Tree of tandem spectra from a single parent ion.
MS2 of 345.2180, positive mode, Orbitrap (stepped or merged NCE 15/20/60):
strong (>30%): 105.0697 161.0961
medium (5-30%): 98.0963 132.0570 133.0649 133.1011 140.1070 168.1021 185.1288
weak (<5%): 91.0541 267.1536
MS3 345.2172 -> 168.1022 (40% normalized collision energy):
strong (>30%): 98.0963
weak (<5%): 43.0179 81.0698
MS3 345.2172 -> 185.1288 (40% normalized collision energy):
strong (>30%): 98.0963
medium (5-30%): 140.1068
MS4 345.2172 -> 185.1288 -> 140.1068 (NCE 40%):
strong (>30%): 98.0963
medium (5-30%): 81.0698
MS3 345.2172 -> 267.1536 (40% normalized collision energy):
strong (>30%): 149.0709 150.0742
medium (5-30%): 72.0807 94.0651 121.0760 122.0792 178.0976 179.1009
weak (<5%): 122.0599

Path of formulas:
C20H29N2O3+ -(C11H15NO)-> C9H14NO2+
C20H29N2O3+ -(C11H12O)-> C9H17N2O2+ -(CH3NO)-> C8H14NO+
Q: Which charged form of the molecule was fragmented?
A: [M+H]+
Q: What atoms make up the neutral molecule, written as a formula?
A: C20H28N2O3
Q: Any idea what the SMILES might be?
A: N(C(C)=O)C1(C(=O)NC2CCOc3c(CC)cccc32)CCCCC1
